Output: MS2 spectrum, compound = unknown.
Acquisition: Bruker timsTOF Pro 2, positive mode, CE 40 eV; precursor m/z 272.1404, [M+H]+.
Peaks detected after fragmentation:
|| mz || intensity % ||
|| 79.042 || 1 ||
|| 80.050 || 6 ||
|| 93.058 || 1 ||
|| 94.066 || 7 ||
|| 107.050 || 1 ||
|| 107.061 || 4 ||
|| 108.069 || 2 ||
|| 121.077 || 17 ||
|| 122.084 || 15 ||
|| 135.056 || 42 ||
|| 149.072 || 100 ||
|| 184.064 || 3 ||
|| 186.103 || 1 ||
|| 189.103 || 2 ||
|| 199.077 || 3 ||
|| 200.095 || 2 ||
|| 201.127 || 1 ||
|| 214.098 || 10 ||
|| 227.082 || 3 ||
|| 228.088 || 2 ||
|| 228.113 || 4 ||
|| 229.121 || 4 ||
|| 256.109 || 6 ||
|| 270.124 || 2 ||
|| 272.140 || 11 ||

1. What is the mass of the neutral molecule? 271.1321
2. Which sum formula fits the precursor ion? C15H18N3O2+
3. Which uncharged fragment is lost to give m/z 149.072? C7H9NO
4. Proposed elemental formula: C15H17N3O2
5. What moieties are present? amide; methoxy; aniline nitrogen; benzene ring; pyridine
6. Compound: 6-(dimethylamino)-N-(3-methoxyphenyl)pyridine-3-carboxamide
7. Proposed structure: COc1cccc(NC(=O)c2ccc(N(C)C)nc2)c1
